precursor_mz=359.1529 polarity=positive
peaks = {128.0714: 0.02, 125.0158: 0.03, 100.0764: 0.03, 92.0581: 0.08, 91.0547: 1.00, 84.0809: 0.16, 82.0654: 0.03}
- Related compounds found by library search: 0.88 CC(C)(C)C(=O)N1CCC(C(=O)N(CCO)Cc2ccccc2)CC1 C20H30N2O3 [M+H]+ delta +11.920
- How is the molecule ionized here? [M+H]+
- Monoisotopic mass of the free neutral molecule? 358.1448
- Give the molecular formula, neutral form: C20H23ClN2O2
- Note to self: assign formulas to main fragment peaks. 91.0547 C7H7+, 84.0809 C5H10N+
- Loss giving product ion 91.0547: C13H17ClN2O2
- 2D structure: O=C(NCc1cccc(Cl)c1)N1CCC(OCc2ccccc2)CC1
- Instrument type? Bruker timsTOF Pro 2
- Which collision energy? 40 eV
- Collision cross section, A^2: 188.3
